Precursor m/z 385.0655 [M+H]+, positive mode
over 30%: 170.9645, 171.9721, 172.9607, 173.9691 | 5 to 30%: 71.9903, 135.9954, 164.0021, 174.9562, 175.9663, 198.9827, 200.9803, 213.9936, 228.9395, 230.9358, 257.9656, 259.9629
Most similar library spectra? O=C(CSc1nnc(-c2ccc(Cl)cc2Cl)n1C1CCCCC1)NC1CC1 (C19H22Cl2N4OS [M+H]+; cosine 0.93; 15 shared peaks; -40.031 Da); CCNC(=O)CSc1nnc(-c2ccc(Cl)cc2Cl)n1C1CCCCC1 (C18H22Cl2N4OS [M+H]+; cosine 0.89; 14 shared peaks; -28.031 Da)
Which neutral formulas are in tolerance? C16H18Cl2N4OS (+1.0 ppm), C22H9F5O (+2.3 ppm), C16H15Cl2FN4O2 (+6.8 ppm); 206 CHNOPSFCl formulas within 10 ppm
MolecularFormula: C16H18Cl2N4OS
Deduce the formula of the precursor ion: C16H19Cl2N4OS+
Resolved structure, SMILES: c1cc(-c2nnc(SCC(N)=O)n2C2CCCCC2)c(Cl)cc1Cl
Instrument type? Bruker timsTOF Pro 2
CE: 60 eV
Collision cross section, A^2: 186.6
